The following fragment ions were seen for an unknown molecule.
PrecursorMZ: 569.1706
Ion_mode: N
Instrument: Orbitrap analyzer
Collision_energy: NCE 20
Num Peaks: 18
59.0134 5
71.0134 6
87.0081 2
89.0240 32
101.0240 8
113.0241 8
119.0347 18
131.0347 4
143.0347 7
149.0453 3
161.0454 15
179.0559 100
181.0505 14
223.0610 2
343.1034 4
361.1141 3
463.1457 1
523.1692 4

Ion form [M+HCOO]-; neutral M computed as 569.1706 - 44.9982 = 524.1724.
Tolerance 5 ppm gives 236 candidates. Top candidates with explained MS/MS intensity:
C18H32N6O8S2 +0.2 ppm, 98%
C27H21FN8O3 +0.6 ppm, 98%
C18H24N10O9 -0.7 ppm, 98%
C21H32O15 -3.3 ppm, 98%
Fragment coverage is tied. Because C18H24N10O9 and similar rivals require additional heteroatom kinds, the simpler C21H32O15 is chosen (-3.3 ppm; RDBE 6).
Given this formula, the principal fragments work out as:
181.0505 C9H9O4-, loss of C13H24O13
179.0559 C6H11O6-, loss of C16H22O11
161.0454 C6H9O5-, loss of C16H24O12
119.0347 C4H7O4-, loss of C18H26O13
89.0240 C3H5O3-, loss of C19H28O14
Name: Melittoside; Formula: C21H32O15; SMILES: OCC1=CC(O)C2(OC3OC(CO)C(O)C(O)C3O)C=COC(OC3OC(CO)C(O)C(O)C3O)C12
Biosynthetic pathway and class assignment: Terpenoids; Monoterpenoids; Iridoids monoterpenoids
